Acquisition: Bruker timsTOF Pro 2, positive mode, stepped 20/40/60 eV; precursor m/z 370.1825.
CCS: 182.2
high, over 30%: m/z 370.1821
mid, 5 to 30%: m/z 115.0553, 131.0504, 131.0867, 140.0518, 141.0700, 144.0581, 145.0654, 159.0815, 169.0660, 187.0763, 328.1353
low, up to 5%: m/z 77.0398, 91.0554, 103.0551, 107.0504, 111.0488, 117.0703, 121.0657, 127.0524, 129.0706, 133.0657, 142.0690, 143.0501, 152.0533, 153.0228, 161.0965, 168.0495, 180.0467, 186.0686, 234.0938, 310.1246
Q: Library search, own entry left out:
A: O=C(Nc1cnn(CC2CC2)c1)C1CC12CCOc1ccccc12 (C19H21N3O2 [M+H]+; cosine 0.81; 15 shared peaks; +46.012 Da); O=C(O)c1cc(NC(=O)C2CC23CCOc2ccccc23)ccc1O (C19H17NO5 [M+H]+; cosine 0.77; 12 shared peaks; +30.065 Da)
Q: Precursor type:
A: [M+H]+
Q: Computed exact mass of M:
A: 369.1740
Q: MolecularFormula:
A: C22H24FNO3
Q: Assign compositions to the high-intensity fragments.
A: 328.1353 C19H19FNO3+, 234.0938 C13H13FNO2+, 141.0700 C11H9+, 140.0518 C7H7FNO+
Q: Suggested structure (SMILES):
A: COc1ccc(N(C(=O)C2CC23CCOc2ccccc23)C(C)C)cc1F
